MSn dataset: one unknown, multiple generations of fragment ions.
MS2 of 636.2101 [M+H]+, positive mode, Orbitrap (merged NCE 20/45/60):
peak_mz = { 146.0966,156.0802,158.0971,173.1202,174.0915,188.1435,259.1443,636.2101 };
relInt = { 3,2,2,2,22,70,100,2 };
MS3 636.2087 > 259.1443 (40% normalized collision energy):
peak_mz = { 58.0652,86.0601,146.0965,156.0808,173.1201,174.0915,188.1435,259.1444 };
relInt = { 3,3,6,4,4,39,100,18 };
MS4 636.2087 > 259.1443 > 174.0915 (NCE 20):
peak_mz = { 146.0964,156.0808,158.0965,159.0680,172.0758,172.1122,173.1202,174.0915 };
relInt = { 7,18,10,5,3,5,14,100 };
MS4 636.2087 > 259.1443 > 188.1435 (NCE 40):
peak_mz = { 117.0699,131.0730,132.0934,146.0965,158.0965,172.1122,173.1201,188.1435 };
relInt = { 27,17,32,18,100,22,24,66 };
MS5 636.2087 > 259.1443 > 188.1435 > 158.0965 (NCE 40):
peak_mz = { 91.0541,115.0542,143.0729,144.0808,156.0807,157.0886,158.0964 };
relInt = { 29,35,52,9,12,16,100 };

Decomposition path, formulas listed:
C29H33F3N5O6S+ -(C14H14F3N3O4S)-> C15H19N2O2+ -(C4H7NO)-> C11H12NO+
C29H33F3N5O6S+ -(C14H14F3N3O4S)-> C15H19N2O2+ -(C2HNO2)-> C13H18N+ -(C2H6)-> C11H12N+
Identify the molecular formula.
C29H32F3N5O6S
Give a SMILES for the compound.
Cc1cc(N2C(=O)NC(=O)C2(C)C)cc(C)c1CCS(=O)(=O)N1CCC2(CC1)N=C(c1ccc(OC(F)(F)F)cc1)NC2=O
